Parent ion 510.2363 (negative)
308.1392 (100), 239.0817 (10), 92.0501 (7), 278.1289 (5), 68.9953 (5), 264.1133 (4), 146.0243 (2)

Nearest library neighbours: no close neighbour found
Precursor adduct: [M+HCOO]-
Provide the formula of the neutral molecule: C25H31N5O4
What's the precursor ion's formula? C26H32N5O6-
Contained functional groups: ketone; tertiary amine; urea; benzene ring; pyridine; morpholine
2D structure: O=C(NCCN1CCOCC1)Nc1ccc(C(=O)C=Cc2cccc(N3CCOCC3)n2)cc1
Which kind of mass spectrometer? Orbitrap ID-X
CE: NCE 60%
